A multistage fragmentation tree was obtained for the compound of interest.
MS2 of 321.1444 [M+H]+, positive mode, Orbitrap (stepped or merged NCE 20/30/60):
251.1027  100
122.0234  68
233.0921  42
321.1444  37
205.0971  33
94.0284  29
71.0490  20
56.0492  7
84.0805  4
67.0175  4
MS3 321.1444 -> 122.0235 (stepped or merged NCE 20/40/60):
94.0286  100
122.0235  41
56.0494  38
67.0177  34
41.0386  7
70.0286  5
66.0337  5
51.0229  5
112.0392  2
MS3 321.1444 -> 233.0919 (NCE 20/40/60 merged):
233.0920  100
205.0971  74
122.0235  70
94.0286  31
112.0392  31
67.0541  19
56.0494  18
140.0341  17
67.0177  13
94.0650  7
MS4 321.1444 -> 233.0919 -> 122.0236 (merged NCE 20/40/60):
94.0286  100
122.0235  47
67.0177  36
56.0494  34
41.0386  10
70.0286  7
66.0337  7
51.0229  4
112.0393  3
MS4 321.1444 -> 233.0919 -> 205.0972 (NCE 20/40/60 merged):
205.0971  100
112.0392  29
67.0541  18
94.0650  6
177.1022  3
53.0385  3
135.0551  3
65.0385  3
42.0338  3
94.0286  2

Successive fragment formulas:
C16H21N2O5+ -(C10H17NO3)-> C6H4NO2+
C16H21N2O5+ -(C4H8O2)-> C12H13N2O3+ -(C6H9NO)-> C6H4NO2+
C16H21N2O5+ -(C4H8O2)-> C12H13N2O3+ -(CO)-> C11H13N2O2+
{"formula": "C16H20N2O5", "smiles": "O=C(O)C1CCCN(C(=O)c2ccnc(OC3CCOC3)c2)C1"}
